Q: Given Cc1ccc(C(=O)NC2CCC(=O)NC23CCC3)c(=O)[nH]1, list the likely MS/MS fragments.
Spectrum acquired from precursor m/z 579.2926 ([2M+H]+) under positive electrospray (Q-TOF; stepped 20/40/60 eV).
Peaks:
major: 290.150 [C15H20N3O3+]	272.139 [C15H18N3O2+]	138.092 [C8H12NO+] | moderate: 136.040 [C7H6NO2+]	153.066 [C7H9N2O2+]
CCS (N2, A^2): 226.9
